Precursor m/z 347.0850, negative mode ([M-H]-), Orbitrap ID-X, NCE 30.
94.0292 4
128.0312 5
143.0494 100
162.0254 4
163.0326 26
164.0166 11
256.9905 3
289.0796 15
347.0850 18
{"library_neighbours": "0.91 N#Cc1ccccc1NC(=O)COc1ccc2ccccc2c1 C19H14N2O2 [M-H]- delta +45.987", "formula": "C20H16N2O2S", "fragments": "289.0796 C18H13N2S-, 163.0326 C8H7N2S-, 143.0494 C10H7O-", "smiles": "Cc1ccc2nc(NC(=O)COc3cccc4ccccc34)sc2c1"}
